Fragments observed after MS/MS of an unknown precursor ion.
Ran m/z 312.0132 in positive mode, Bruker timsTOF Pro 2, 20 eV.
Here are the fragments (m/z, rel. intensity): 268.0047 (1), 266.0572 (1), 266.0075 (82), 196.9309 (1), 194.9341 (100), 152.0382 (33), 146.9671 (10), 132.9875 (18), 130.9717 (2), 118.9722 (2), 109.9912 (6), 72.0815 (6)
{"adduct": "[M+H]+", "neutral_mass": "311.0053", "precursor_ion": "C10H15ClNO4S2+", "fragments": "266.0075 C9H13ClNO2S2+; 194.9341 C5H4ClO2S2+; 152.0382 C4H10NO3S+; 132.9875 C5H6ClS+; 109.9912 CH4NO3S+; 72.0815 C4H10N+", "formula": "C10H14ClNO4S2", "groups": "carboxylic acid; sulfonamide; thiophene; aryl chloride", "smiles": "CCCN(CC(=O)O)S(=O)(=O)c1cc(C)c(Cl)s1"}
